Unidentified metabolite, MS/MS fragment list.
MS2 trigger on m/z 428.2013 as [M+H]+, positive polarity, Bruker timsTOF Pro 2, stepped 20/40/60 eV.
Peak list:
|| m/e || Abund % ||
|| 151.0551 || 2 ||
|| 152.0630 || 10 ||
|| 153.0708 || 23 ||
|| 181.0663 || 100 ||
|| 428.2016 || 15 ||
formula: C23H29N3O3S
groups: amide; sulfonamide; benzene ring; piperazine
smiles: O=C(c1ccc(-c2ccccc2)cc1)N1CCN(S(=O)(=O)N2CCCCCC2)CC1
name: 1-[(4-{[1,1'-biphenyl]-4-carbonyl}piperazin-1-yl)sulfonyl]azepane
